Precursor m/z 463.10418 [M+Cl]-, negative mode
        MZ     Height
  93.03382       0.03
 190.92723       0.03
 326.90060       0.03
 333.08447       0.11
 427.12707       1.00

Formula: C23H19F3N2O3. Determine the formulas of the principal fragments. 427.12707 C23H18F3N2O3-. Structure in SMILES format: O=C(NCCOc1ccccc1)c1ccccc1NC(=O)c1ccccc1C(F)(F)F. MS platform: Orbitrap ID-X. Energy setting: NCE 15%.
